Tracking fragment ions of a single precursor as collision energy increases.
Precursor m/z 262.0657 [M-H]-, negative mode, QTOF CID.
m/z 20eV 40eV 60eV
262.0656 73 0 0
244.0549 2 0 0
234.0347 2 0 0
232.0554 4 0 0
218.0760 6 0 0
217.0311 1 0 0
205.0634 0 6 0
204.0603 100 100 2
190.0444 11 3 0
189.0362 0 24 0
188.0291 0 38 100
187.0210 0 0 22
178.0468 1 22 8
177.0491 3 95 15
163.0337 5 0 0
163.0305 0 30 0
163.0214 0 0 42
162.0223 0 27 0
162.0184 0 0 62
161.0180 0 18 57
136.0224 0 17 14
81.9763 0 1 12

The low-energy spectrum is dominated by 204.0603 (C10H10N3S-), the high-energy spectrum by 188.0291 (C9H6N3S-).
Question: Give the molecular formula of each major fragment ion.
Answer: 204.0603 C10H10N3S-, 190.0444 C9H8N3S-, 188.0291 C9H6N3S-, 177.0491 C9H9N2S-, 161.0180 C8H5N2S-
Question: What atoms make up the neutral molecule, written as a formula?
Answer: C12H13N3O2S
Question: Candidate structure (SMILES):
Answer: CCc1cc2c(NC3CCOC3=O)ncnc2s1
